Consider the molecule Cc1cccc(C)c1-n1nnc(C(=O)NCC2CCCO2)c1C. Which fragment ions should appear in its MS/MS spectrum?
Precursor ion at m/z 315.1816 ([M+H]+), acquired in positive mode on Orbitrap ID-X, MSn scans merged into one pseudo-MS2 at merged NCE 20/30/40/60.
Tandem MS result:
85.0646 258 [C5H9O+], 91.0541 110 [C7H7+], 105.0697 134 [C8H9+], 115.0541 173, 130.0650 118, 143.0728 254, 144.0806 279, 145.0884 309, 146.0963 301, 158.0963 921, 160.1120 483, 186.0912 736, 232.1081 161, 259.1806 169, 287.1755 112, 315.1815 999 [C17H23N4O2+]
